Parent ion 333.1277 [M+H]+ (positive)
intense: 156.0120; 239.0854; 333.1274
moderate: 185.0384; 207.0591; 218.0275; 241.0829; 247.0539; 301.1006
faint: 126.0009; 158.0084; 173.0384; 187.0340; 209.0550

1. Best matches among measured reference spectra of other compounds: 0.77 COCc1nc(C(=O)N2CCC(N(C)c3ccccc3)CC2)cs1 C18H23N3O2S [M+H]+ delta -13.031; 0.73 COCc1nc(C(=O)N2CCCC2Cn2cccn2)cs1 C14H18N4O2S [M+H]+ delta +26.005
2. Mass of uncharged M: 332.1195
3. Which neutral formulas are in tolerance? C11H26Cl2N4OS (0.0 ppm), C17H20N2O3S (+2.9 ppm), C13H26ClFO4S (-6.1 ppm), C13H24Cl2F2N2O (-8.9 ppm); 72 CHNOPSFCl formulas within 10 ppm
4. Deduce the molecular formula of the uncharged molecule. C17H20N2O3S
5. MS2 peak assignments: 301.1006 C16H17N2O2S+; 239.0854 C11H15N2O2S+; 207.0591 C10H11N2OS+; 156.0120 C6H6NO2S+
6. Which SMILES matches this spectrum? COCc1nc(C(=O)N2CCC(Oc3ccccc3)CC2)cs1
7. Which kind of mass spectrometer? Bruker timsTOF Pro 2
8. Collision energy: 20 eV
9. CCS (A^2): 181.2
